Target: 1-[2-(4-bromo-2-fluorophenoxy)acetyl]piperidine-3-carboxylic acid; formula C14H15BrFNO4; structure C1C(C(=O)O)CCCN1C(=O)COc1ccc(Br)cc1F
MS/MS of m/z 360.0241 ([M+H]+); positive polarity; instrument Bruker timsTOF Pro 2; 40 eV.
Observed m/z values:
dominant (> 30 %): m/z 84.081 / 94.066 / 126.092 / 128.071 / 152.070
intermediate (5–30 %): m/z 96.038 / 97.089 / 124.033
